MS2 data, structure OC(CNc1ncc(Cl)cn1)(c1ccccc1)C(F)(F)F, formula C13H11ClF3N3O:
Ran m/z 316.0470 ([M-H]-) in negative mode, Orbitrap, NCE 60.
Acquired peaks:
mass_to_charge = [68.9951, 41.9980, 228.0773, 210.0667, 140.9855, 183.0556]
rel = [100, 12, 10, 8, 8, 7]
ion = ["CF3-", "", "", "C12H8N3O-", "", ""]
